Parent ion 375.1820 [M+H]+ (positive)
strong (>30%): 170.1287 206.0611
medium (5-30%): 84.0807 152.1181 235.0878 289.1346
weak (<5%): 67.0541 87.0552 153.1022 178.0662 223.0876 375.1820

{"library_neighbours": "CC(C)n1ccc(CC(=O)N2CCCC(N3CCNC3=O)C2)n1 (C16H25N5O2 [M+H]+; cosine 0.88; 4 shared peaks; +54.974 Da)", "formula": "C19H23FN4O3", "precursor_ion": "C19H24FN4O3+", "smiles": "O=C(C1CCN(c2ccc(F)cc2)C1=O)N1CCC(N2CCNC2=O)CC1", "instrument": "Orbitrap ID-X", "collision_energy": "NCE 30"}
